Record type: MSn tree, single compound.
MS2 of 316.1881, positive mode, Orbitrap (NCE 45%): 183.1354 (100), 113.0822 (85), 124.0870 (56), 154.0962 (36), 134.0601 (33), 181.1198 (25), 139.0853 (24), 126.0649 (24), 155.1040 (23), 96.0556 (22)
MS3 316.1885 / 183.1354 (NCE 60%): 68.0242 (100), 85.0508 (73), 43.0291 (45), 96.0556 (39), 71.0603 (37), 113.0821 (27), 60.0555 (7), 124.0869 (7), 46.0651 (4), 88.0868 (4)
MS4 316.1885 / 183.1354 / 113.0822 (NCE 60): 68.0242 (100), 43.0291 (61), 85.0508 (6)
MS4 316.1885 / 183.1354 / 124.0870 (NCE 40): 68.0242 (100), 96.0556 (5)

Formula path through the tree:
C15H22N7O+, minus C8H7NO gives C7H15N6+, minus CH5N3 gives C6H10N3+
Fragmented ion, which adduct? [M+H]+. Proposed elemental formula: C15H21N7O. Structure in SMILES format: CCNc1nc(NCC)nc(NN=Cc2ccc(OC)cc2)n1.
